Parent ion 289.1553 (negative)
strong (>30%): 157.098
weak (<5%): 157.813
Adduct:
[M-H]-
What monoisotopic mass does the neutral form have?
290.1630
Formula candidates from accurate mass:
C11H23ClN6O (+1.3 ppm), C16H22N2O3 (-1.6 ppm), C9H19FN8O2 (+3.7 ppm); 14 CHNOPSFCl formulas within 10 ppm
Chemical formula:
C16H22N2O3
Which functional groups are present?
carboxylic acid, amide, tertiary amine, benzene ring
Give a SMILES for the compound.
CC(C(=O)N1CCCN(CC(=O)O)CC1)c1ccccc1
Instrument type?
Bruker timsTOF Pro 2
Collision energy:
40 eV
Collision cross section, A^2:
185.0
